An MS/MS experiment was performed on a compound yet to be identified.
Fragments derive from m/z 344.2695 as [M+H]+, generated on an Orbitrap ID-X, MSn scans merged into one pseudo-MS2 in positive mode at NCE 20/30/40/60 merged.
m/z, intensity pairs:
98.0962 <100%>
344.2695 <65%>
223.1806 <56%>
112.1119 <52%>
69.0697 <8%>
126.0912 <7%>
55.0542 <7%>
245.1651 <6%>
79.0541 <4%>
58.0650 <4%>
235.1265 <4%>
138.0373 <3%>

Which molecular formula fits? C21H33N3O. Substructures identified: tertiary amine; urea; benzene ring; piperidine. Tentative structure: Cc1cccc(NC(=O)N2CCC(CN3CCCC(C)C3)CC2)c1C.
